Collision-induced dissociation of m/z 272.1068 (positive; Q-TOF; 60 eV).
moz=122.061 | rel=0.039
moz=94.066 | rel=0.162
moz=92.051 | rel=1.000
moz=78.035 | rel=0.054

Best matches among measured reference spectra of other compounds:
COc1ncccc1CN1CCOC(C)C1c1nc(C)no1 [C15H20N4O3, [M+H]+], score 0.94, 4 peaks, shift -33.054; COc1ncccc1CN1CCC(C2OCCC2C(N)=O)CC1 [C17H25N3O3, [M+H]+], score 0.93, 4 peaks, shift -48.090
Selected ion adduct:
[M+H]+
Chemical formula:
C11H17N3O3S
Annotate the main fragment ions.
122.061 C7H8NO+; 94.066 C6H8N+; 92.051 C6H6N+; 78.035 C5H4N+
Assigned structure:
COc1ncccc1CN1CCC(S(N)(=O)=O)C1
